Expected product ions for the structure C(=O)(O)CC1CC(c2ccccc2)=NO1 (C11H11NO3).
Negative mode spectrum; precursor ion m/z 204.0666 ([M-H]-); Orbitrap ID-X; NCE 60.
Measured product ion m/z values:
<peaks>
> 41.0029 -> 27 C2HO-
> 44.9978 -> 5 CHO2-
> 66.0345 -> 100 C4H4N-
> 68.0140 -> 4 C3H2NO-
> 140.0501 -> 4 C10H6N-
</peaks>
